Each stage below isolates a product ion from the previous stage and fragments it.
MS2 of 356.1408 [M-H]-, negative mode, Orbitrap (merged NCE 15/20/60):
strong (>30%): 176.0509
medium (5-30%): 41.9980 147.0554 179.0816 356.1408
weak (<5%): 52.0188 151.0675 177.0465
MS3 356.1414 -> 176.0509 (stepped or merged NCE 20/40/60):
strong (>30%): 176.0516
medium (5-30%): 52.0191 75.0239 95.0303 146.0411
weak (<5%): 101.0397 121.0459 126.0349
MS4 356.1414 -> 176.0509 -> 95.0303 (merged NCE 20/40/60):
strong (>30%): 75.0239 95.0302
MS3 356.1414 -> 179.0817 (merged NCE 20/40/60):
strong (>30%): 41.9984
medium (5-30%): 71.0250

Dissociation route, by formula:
C19H19FN3O3- -(C10H8FNO)-> C9H11N2O2-
Formula	C19H20FN3O3
Smiles	COc1ccccc1CNC(=O)NC1CC(=O)N(c2cccc(F)c2)C1
